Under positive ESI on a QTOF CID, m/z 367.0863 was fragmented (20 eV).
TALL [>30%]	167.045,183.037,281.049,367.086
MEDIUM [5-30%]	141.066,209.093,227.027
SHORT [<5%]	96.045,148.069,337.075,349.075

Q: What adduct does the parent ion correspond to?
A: [M+H]+
Q: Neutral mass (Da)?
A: 366.0783
Q: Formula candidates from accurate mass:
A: C17H16ClFN2O4 (+2.1 ppm), C15H12F6N2O2 (-3.5 ppm), C17H19Cl2F3O (+6.9 ppm), C21H16FO3P (-8.4 ppm); 150 CHNOPSFCl formulas within 10 ppm
Q: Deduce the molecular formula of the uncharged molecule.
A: C17H16ClFN2O4
Q: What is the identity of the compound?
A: (3aR,6aS)-5-[(2R,3R)-2-(4-chloro-3-fluorophenyl)oxolane-3-carbonyl]-octahydropyrrolo[3,4-c]pyrrole-1,3-dione
Q: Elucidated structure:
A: Fc1cc(C2OCCC2C(=O)N2CC3C(=O)NC(=O)C3C2)ccc1Cl
